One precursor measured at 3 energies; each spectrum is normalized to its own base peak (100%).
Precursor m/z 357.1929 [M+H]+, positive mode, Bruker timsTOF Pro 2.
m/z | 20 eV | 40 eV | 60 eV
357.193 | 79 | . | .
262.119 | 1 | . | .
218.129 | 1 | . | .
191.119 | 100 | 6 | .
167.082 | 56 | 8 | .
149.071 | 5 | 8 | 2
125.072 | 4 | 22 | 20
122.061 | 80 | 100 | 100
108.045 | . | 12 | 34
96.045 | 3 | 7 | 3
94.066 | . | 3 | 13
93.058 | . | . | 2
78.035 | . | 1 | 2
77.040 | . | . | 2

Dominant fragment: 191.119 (C11H15N2O+) at low energy, 122.061 (C7H8NO+) at high energy.
Question: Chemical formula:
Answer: C19H24N4O3
Question: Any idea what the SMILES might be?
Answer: CC(=O)NCc1cc(OC2CCN(C(=O)c3ccc(C)n3C)C2)ccn1
